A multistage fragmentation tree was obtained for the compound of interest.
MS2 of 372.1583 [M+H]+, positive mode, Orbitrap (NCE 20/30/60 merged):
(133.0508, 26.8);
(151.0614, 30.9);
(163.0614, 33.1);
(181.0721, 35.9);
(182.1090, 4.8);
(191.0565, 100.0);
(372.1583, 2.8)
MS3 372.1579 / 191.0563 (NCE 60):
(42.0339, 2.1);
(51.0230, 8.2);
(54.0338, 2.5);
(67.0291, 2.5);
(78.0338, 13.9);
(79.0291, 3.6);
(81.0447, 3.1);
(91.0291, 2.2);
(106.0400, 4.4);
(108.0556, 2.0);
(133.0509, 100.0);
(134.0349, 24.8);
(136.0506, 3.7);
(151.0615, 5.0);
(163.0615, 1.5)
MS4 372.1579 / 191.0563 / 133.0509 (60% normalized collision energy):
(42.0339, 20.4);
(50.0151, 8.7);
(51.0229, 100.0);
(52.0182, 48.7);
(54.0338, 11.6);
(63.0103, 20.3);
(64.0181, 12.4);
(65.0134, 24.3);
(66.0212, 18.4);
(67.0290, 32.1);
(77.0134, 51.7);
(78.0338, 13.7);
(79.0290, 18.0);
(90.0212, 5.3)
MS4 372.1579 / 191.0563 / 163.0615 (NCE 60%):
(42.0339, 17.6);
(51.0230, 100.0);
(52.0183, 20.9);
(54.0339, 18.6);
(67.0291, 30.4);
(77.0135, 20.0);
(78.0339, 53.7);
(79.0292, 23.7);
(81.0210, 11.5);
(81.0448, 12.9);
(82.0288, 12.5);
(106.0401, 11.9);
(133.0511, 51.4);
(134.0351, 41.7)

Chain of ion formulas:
C17H19FN7O2+, minus C9H12FN3 gives C8H7N4O2+, minus C2H2O2 gives C6H5N4+
C17H19FN7O2+, minus C9H12FN3 gives C8H7N4O2+, minus CO gives C7H7N4O+
Chemical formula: C17H18FN7O2
Structural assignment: Cn1ncc2c(=O)n(CC(=O)N3CCN(c4cncc(F)c4)CC3)cnc21
